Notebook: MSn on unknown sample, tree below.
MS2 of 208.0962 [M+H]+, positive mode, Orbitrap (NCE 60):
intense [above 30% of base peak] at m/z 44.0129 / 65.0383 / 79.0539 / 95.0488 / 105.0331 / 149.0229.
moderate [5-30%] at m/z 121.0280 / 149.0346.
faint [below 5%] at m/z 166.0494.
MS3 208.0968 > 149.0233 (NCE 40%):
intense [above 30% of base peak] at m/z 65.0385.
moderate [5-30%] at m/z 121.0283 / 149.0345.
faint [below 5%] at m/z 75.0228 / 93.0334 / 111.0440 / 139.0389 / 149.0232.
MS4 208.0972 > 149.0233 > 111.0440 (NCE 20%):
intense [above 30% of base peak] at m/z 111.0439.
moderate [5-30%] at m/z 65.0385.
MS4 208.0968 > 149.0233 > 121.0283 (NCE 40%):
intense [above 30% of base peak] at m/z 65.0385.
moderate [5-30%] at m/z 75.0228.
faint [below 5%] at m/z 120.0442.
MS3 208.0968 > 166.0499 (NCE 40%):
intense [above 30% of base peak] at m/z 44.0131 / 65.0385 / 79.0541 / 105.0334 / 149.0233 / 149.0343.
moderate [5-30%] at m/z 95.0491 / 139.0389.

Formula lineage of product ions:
C11H14NO3+ -(C3H9N)-> C8H5O3+ -(CO)-> C7H5O2+
C11H14NO3+ -(C3H6)-> C8H8NO3+
FORMULA: C11H13NO3
SMILES: CC(C)NC(=O)c1ccc(C(=O)O)cc1
NAME: N-Isopropylterephthalamic acid
